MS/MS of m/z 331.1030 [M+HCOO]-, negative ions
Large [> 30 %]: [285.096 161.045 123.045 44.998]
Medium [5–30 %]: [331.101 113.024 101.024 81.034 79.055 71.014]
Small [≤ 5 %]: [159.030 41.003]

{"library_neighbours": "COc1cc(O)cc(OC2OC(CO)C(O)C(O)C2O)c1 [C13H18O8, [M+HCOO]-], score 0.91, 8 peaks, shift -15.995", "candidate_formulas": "C13H18O7 (-1.6 ppm), C10H10N10O (+3.1 ppm), C11H24Cl2N2S (+3.7 ppm); 18 CHNOPSFCl formulas within 5 ppm", "formula": "C13H18O7", "fragments": "285.096 C13H17O7-, 161.045 C6H9O5-, 123.045 C7H7O2-, 101.024 C4H5O3-, 81.034 C5H5O-, 79.055 C6H7-, 71.014 C3H3O2-, 44.998 CHO2-", "neutral_losses": "CH2O2 (formic acid from the adduct) to 285.096", "class": "Carbohydrates and carbohydrate conjugates", "smiles": "Cc1cc(O)cc(OC2OC(CO)C(O)C(O)C2O)c1", "name": "Orcinol glucoside", "instrument": "Orbitrap ID-X", "collision_energy": "merged NCE 15/20/60"}
